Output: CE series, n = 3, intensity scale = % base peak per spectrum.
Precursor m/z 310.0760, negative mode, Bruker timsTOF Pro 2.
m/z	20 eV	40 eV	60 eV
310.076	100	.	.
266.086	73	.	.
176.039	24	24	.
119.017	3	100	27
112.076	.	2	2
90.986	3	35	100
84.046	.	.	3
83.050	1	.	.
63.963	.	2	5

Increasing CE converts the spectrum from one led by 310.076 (C14H16NO5S-) to one led by 90.986 (C2H3O2S-).
1. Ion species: [M-H]-
2. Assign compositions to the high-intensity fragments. 266.086 C13H16NO3S-, 176.039 C6H10NO3S-, 119.017 C4H7O2S-, 90.986 C2H3O2S-
3. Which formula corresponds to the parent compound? C14H17NO5S
4. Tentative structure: CN(Cc1ccc(C(=O)O)cc1)C(=O)C1CCCS1(=O)=O
5. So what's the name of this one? 4-{[1-(1,1-dioxo-1lambda6-thiolan-2-yl)-N-methylformamido]methyl}benzoic acid
